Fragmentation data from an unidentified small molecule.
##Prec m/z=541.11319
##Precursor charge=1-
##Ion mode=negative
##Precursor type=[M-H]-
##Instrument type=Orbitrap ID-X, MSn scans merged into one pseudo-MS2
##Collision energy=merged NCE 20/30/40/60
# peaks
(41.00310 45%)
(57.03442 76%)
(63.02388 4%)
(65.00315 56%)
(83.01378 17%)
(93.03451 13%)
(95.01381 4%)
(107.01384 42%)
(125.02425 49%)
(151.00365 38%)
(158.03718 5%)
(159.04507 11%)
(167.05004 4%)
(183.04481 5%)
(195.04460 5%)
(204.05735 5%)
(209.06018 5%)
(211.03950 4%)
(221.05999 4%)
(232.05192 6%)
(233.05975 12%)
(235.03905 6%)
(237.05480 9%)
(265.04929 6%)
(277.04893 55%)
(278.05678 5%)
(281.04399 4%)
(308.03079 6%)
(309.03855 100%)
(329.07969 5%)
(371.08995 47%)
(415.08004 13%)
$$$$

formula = C30H22O10
smiles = O=C1c2c(O)cc(O)cc2OC(c2ccc(O)cc2)C1C1C(=O)c2c(O)cc(O)cc2OC1c1ccc(O)cc1
name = Chamaejasmine
reported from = Stellera chamaejasme, Wikstroemia sikokiana, Diphysa robinioides, among others
